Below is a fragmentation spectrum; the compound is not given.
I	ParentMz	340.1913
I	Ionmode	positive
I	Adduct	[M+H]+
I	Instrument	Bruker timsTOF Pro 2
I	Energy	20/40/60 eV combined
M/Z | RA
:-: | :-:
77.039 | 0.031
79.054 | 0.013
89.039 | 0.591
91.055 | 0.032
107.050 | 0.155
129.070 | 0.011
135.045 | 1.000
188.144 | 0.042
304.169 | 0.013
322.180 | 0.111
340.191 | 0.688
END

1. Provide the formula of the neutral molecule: C21H25NO3
2. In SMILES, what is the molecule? O=C(c1cccc(CO)c1)N1CCCC(CO)(Cc2ccccc2)C1
